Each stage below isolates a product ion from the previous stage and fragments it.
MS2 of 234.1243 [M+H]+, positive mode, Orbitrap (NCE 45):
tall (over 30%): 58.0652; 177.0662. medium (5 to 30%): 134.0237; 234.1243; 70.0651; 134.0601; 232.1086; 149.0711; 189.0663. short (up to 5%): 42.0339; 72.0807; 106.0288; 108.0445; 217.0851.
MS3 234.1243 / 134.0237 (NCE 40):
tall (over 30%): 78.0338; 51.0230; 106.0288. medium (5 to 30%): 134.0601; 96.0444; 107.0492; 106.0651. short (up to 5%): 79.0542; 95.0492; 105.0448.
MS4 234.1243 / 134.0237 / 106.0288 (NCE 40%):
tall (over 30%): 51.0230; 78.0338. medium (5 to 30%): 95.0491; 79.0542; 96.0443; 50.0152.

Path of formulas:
C12H16N3O2+, minus C5H12N2 gives C7H4NO2+, minus CO gives C6H4NO+
Molecular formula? C12H15N3O2
2D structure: C1CN(C)CCN1c1cccc2[nH]c(=O)oc12
Name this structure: Pardoprunox
